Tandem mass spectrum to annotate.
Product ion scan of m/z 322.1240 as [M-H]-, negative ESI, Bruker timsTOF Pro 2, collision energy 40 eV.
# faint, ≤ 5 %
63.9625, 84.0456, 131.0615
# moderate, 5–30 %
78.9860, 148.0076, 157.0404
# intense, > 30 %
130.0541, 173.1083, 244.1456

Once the [M-H]- adduct is accounted for, M = 322.1240 + 1.0073 = 323.1313 Da.
Formula: C15H21N3O3S, +2.8 ppm, RDBE 7 (one of 42 candidates at 10 ppm).
Assigned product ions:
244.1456 C14H18N3O-, loss of CH2O2S
173.1083 C11H13N2-, loss of C4H7NO3S
157.0404 C9H5N2O-, loss of C6H15NO2S
148.0076 C4H6NO3S-, loss of C11H14N2
130.0541 C8H6N2-, loss of C7H14NO3S
Compound: c1(NC(=O)CN(C)S(C)(=O)=O)ccc2ccn(CCC)c2c1; Formula: C15H21N3O3S
